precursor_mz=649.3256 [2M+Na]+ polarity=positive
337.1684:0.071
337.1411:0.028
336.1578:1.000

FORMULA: C19H23NO3
FRAGMENTS: 336.1578 C19H23NNaO3+
INSTRUMENT: Bruker timsTOF Pro 2
COLLISION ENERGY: 60 eV
CCS: 241.5
